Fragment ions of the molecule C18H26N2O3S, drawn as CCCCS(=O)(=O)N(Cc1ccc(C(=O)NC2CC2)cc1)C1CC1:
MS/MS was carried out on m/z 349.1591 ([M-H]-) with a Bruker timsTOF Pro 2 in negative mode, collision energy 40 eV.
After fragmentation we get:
(63.9627,36) <O2S->
(120.0125,100) <C3H6NO2S->
(121.0302,26)
(121.0327,51) <C4H9O2S->
(176.0733,75)
(176.0769,97) <C7H14NO2S->
(177.0667,3)
